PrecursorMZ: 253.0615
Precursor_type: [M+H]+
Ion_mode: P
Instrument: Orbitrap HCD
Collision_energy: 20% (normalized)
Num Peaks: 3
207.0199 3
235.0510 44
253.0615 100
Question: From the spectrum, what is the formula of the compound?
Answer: C9H11F3N2OS
Question: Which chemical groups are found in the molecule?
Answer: alcohol; piperidine; thiazole; trifluoromethyl
Question: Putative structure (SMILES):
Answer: OC1CCCN(c2ncc(C(F)(F)F)s2)C1
